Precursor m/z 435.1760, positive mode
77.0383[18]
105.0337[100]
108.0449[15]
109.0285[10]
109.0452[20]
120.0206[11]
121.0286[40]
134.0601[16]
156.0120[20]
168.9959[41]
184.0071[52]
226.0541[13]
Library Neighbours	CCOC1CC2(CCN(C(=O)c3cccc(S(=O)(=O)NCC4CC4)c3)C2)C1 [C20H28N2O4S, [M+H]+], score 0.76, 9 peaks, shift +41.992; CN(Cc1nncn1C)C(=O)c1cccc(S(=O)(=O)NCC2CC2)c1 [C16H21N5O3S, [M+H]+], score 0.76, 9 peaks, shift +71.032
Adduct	[M+H]+
Neutral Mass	434.1676
Formula	C22H27FN2O4S
Groups	amide; alcohol; sulfonamide; benzene ring; piperidine; aryl fluoride
Name	3-{4-[(2-fluorophenyl)methyl]-4-hydroxypiperidine-1-carbonyl}-N-(propan-2-yl)benzene-1-sulfonamide
Smiles	CC(C)NS(=O)(=O)c1cccc(C(=O)N2CCC(O)(Cc3ccccc3F)CC2)c1
Instrument	Bruker timsTOF Pro 2
Collision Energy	60 eV
Ccs	208.4
